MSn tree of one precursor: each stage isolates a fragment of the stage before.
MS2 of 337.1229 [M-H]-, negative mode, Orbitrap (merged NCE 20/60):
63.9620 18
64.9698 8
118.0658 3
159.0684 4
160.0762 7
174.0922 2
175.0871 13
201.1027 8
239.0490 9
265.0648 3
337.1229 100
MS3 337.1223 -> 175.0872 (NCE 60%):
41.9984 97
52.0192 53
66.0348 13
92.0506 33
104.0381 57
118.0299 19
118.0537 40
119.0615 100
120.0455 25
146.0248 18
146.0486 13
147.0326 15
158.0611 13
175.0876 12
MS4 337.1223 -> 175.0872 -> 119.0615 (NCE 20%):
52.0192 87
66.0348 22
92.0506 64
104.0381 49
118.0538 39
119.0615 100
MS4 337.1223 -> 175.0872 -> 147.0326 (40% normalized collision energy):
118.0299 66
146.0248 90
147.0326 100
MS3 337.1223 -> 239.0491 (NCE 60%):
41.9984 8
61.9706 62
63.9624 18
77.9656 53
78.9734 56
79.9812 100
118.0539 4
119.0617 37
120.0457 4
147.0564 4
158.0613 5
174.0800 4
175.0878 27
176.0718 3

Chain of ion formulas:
C16H21N2O4S- -(C6H10O)-> C10H11N2O3S-
{"formula": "C16H22N2O4S", "smiles": "c1cc2c(cc1S(=O)(=O)NC1CCC(O)CC1)CCCC(=O)N2"}
